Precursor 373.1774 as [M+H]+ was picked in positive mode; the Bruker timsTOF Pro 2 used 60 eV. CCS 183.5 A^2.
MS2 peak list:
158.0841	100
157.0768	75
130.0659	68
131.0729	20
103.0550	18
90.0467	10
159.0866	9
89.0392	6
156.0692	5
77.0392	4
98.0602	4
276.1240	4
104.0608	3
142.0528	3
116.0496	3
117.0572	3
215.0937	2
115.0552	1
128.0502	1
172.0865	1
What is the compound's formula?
C21H20N6O
Propose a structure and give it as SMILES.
c1(-c2ccc(NCc3ccc(-n4ccnc4)cc3)nc2)nc(CC)cc(=O)[nH]1
